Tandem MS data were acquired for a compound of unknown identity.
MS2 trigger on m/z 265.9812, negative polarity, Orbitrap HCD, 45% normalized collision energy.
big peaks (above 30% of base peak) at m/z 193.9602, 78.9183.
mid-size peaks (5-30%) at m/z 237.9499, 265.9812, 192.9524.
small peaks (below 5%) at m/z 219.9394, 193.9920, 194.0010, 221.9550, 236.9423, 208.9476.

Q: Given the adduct [M-H]-, what is the neutral mass? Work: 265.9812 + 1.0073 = 266.9885 Da.
Allowing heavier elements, C11H10BrNO2 fits at -3.8 ppm (RDBE 7).
Fragment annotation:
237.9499 C9H5BrNO2-, loss of ethylene (C2H4)
219.9394 C9H3BrNO-, loss of ethanol (C2H6O)
193.9602 C8H5BrN-, loss of C3H4O2
192.9524 C8H4BrN-, loss of C3H5O2
78.9183 Br-, loss of C11H9NO2; bromide
Output: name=ethyl 6-bromo-1H-indole-3-carboxylate; formula=C11H10BrNO2; smiles=CCOC(=O)c1c[nH]c2cc(Br)ccc12
What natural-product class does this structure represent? Alkaloids; Tryptophan alkaloids; Simple indole alkaloids
